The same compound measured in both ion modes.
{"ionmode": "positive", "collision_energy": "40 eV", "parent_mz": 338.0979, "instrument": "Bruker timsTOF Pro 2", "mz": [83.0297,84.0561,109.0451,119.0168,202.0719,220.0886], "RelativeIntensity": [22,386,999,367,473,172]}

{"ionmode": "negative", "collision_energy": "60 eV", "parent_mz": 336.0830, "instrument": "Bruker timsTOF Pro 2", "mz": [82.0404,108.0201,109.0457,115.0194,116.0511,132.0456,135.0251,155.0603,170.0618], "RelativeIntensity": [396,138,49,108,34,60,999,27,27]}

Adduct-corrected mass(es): 337.0906 from 338.0979 as [M+H]+, 337.0903 from 336.0830 as [M-H]-.
Formula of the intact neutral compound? C15H16FN3O3S
Top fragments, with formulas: from the [M+H]+ precursor, 220.0886 C11H11FN3O+, 119.0168 C4H7O2S+, 109.0451 C7H6F+, 84.0561 C3H6N3+
Any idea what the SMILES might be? O=C(Cc1ccccc1F)Nc1ccnn1C1CCS(=O)(=O)C1
